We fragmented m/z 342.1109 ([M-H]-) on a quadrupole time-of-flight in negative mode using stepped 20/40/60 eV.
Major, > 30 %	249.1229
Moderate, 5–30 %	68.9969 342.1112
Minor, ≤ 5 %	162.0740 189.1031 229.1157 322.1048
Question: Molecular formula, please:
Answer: C12H20F3N3O3S
Question: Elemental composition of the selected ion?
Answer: C12H19F3N3O3S-
Question: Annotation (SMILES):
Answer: CNS(=O)(=O)N1CCC(C(=O)NC(C2CC2)C(F)(F)F)CC1
